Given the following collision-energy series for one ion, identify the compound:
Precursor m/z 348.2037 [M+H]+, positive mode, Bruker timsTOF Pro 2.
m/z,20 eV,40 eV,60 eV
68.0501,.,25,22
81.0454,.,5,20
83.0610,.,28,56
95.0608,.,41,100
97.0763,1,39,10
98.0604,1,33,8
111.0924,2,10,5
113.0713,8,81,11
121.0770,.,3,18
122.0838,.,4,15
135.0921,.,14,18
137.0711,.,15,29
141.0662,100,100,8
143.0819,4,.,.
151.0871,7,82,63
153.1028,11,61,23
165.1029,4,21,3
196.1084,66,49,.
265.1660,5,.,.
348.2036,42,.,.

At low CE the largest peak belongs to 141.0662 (C6H9N2O2+); by high CE, 95.0608 (C5H7N2+) is largest.
Which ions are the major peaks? 196.1084 C9H14N3O2+, 165.1029 C9H13N2O+, 153.1028 C8H13N2O+, 151.0871 C8H11N2O+, 141.0662 C6H9N2O2+, 137.0711 C7H9N2O+, 135.0921 C8H11N2+, 122.0838 C7H10N2+. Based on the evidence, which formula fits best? C17H25N5O3. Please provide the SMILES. CCc1noc(COC2CN(CC3CCOC3c3ccnn3C)C2)n1.
